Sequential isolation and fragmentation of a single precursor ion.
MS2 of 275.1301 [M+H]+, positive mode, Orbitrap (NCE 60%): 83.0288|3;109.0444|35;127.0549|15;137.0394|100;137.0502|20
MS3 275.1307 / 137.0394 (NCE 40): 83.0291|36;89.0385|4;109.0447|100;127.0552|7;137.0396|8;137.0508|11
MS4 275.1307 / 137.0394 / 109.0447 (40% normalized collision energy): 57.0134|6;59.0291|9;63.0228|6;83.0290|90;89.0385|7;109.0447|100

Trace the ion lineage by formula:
C14H16FN4O+, minus C6H10N4 gives C8H6FO+, minus CO gives C7H6F+
formula: C14H15FN4O
smiles: Cc1cc(C(=O)NC2CC(n3cncn3)C2)ccc1F
